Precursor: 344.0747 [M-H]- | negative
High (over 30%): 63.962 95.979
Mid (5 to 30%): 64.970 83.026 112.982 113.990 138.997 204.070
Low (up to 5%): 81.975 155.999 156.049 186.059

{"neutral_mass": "345.0817", "formula": "C13H19N3O4S2", "precursor_ion": "C13H18N3O4S2-", "fragments": "138.997 C5H3N2OS-, 95.979 C3N2S-, 63.962 O2S-", "smiles": "C12OCCC1C(NS(=O)(=O)c1cnc(NC(C)=O)s1)C2(C)C", "name": "N-[5-({7,7-dimethyl-2-oxabicyclo[3.2.0]heptan-6-yl}sulfamoyl)-1,3-thiazol-2-yl]acetamide", "instrument": "Bruker timsTOF Pro 2", "collision_energy": "60 eV", "ccs": "175.7"}
